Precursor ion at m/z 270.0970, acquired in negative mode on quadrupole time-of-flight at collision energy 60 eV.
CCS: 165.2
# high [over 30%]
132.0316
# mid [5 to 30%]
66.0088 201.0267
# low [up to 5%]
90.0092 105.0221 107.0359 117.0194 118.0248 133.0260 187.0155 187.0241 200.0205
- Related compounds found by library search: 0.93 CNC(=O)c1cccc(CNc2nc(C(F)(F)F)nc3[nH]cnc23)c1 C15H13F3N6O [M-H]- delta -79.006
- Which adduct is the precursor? [M-H]-
- Exact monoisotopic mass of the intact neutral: 271.1045
- Which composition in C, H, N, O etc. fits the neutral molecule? C11H12F3N5
- 2D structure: FC(F)(F)c1nc(NC2CCCC2)c2nc[nH]c2n1
